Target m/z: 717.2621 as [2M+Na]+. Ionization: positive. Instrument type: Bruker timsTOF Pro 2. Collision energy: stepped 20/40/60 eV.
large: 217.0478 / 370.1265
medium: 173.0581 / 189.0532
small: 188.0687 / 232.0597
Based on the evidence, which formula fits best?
C18H21NO6
Which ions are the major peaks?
370.1265 C18H21NNaO6+, 217.0478 C10H10NaO4+, 189.0532 C9H10NaO3+, 188.0687 C9H11NNaO2+, 173.0581 C9H10NaO2+
Compound:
2-(2,4-dimethoxyphenyl)-2-[(5-ethyl-3-methylfuran-2-yl)formamido]acetic acid
Which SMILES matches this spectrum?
CCc1cc(C)c(C(=O)NC(C(=O)O)c2ccc(OC)cc2OC)o1
